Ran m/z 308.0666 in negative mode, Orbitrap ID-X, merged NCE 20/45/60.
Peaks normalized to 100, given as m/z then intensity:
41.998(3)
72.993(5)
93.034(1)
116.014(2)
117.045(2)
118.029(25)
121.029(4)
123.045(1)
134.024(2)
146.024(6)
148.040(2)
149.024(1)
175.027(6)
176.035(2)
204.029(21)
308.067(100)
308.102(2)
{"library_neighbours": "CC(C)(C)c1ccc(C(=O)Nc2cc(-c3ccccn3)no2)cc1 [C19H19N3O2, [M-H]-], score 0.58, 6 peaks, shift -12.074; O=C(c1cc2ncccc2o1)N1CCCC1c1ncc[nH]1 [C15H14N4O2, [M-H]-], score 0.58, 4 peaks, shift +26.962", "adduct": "[M-H]-", "formula": "C16H11N3O4", "rdbe": "13", "smiles": "O=C(Nc1cc(-c2ccccn2)no1)c1ccc2c(c1)OCO2", "name": "N-[3-(PYRIDIN-2-YL)-1,2-OXAZOL-5-YL]-2H-1,3-BENZODIOXOLE-5-CARBOXAMIDE"}
